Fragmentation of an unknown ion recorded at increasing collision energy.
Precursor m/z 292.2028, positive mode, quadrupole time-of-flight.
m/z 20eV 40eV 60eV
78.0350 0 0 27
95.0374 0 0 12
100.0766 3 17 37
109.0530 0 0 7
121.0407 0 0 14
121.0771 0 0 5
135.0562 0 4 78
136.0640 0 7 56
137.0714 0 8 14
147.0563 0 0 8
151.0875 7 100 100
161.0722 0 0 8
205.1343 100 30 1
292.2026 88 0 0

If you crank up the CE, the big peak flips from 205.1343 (C12H17N2O+) to 151.0875 (C8H11N2O+).
Q: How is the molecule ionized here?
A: [M+H]+
Q: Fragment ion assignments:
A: 205.1343 C12H17N2O+; 151.0875 C8H11N2O+; 137.0714 C7H9N2O+; 136.0640 C7H8N2O+; 135.0562 C7H7N2O+; 121.0407 C6H5N2O+; 100.0766 C5H10NO+; 95.0374 C5H5NO+
Q: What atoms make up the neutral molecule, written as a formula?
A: C16H25N3O2
Q: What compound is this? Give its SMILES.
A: c1ccnc(N2CCCC(CN3CCOCC3)C2)c1OC
Q: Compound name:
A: 4-{[(3R)-1-(3-methoxypyridin-2-yl)piperidin-3-yl]methyl}morpholine
